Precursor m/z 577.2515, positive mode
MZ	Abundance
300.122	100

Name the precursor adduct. [2M+Na]+
Determine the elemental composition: C15H19NO4
Instrument: Bruker timsTOF Pro 2
Energy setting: 20/40/60 eV combined
CCS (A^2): 217.9
